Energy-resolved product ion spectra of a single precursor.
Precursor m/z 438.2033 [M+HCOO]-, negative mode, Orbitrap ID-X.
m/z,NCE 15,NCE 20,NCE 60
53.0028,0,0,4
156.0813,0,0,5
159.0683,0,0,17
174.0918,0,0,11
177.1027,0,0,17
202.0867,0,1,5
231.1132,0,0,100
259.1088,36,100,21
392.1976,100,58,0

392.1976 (C23H26N3O3-) is most intense at low collision energy but is overtaken by 231.1132 (C13H15N2O2-) at high collision energy.
FRAGMENTS: 392.1976 C23H26N3O3-, 259.1088 C14H15N2O3-, 231.1132 C13H15N2O2-, 177.1027 C10H13N2O-, 174.0918 C11H12NO-, 159.0683 C10H9NO-
FORMULA: C23H27N3O3
SMILES: c1cc(NC(=O)C2CC(=O)N(c3ccccc3CC)C2)ccc1CC(=O)N(C)C
